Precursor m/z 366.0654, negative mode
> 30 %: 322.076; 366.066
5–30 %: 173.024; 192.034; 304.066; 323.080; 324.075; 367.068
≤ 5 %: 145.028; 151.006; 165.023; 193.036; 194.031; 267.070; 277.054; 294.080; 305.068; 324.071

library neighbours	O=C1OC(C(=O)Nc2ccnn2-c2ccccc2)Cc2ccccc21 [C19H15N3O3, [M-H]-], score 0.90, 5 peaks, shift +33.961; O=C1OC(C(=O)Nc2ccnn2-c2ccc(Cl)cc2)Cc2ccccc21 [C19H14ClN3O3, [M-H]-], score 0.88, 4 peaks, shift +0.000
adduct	[M-H]-
neutral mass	367.0724
formula	C19H14ClN3O3
precursor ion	C19H13ClN3O3-
fragments	322.076 C18H13ClN3O-; 192.034 C9H7ClN3-; 173.024 C10H5O3-
smiles	O=C1OC(C(=O)Nc2cc(Cl)ccc2-n2cccn2)Cc2ccccc21
name	N-[5-chloro-2-(1H-pyrazol-1-yl)phenyl]-1-oxo-3,4-dihydro-1H-2-benzopyran-3-carboxamide
instrument	Bruker timsTOF Pro 2
collision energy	20 eV
ccs	181.3
